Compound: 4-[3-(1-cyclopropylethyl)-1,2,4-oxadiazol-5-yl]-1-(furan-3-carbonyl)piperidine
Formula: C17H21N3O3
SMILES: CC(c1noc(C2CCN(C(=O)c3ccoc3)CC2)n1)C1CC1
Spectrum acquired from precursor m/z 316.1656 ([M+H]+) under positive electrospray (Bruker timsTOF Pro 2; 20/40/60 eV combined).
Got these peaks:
strong (>30%): 95.0135 [C5H3O2+]
medium (5-30%): 178.0869 [C10H12NO2+] 206.0816 316.1657 [C17H22N3O3+]
weak (<5%): 111.0922 [C6H11N2+]
CCS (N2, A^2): 177.1
